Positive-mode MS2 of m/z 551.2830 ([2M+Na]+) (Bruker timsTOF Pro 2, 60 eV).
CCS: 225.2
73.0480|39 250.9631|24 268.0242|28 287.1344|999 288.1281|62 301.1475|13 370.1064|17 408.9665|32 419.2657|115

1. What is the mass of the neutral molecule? 264.1474
2. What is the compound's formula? C14H20N2O3
